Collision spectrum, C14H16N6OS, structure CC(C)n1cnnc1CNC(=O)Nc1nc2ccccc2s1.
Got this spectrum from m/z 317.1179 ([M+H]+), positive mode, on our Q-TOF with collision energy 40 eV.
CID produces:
         M/Z    abundance          Ion
======================================
    125.0461         1.00     C4H5N4O+
     82.0406         0.69      C3H4N3+
    151.0328         0.47     C7H7N2S+
    177.0119         0.33    C8H5N2OS+
    167.0932         0.21    C7H11N4O+
     99.0672         0.18      C3H7N4+
    141.1140         0.06     C6H13N4+
     70.0406         0.06      C2H4N3+
Ion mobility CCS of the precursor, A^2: 177.4
